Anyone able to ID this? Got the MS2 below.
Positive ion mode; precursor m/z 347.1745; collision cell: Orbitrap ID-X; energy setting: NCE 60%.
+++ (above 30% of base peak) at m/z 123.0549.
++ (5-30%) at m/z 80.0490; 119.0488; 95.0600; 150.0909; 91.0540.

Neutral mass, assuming [M+H]+: 347.1745 - 1.0073 = 346.1672 Da.
Elemental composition C22H22N2O2 (-2.6 ppm, RDBE 13), picked from 26 formulas within 5 ppm.
Main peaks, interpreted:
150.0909 C9H12NO+, loss of C13H11NO
123.0549 C6H7N2O+, loss of C16H16O
119.0488 C8H7O+, loss of C14H16N2O
95.0600 C5H7N2+, loss of C17H16O2
80.0490 C5H6N+, loss of C17H17NO2
Fragment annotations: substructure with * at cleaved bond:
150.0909 *NC(*)c1ccc(OCC)cc1
123.0549 *NC(=O)c1ccncc1
119.0488 *c1ccc(OCC)cc1
80.0490 *c1ccncc1
Result: N-[1-(4-ethoxyphenyl)-2-phenylethyl]isonicotinamide | C22H22N2O2 | c1cc(C(=O)NC(Cc2ccccc2)c2ccc(OCC)cc2)ccn1
